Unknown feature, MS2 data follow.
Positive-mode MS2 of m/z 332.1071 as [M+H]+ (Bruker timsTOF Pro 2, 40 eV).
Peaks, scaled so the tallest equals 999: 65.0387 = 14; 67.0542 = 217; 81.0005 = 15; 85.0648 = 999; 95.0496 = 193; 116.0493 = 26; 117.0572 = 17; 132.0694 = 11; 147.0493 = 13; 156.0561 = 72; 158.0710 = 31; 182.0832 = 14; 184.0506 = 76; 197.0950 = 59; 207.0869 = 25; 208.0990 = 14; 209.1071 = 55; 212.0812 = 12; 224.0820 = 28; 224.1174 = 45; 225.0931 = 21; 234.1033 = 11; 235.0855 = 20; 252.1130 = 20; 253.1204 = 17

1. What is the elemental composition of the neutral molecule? C16H17N3O3S
2. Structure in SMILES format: CS(=O)(=O)C1(c2nc(-c3cccc4[nH]ccc34)no2)CCCC1
